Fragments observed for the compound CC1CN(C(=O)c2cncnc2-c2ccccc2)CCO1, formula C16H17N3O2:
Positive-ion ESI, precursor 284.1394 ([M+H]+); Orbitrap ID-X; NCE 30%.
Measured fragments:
m/z       Height
===================
185.0707  100
183.0551  76
284.1392  32
158.0598  14
100.0755  12
256.1443  8
99.0676   4
130.0650  2
